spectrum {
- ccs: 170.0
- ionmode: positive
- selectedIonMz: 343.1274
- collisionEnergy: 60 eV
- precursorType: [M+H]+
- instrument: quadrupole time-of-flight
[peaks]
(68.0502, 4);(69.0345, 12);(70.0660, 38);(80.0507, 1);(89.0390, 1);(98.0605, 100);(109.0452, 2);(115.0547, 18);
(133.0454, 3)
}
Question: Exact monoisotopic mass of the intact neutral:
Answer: 342.1191
Question: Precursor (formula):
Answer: C16H18F3N2O3+
Question: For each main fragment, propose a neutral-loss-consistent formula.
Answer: 115.0547 C9H7+, 98.0605 C5H8NO+, 70.0660 C4H8N+, 69.0345 C4H5O+, 68.0502 C4H6N+
Question: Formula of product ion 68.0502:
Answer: C4H6N+
Question: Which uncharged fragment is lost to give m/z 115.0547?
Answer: C7H11F3N2O3
Question: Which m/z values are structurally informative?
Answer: 70.0660 = pyrrolinium (proline/pyrrolidine immonium)
Question: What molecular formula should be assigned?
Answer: C16H17F3N2O3
Question: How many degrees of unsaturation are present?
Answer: 8
Question: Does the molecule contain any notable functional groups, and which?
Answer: amide; lactam; benzene ring; trifluoromethyl
Question: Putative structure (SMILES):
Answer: O=C(CN1CCCC1=O)NC1(c2cccc(OC(F)(F)F)c2)CC1
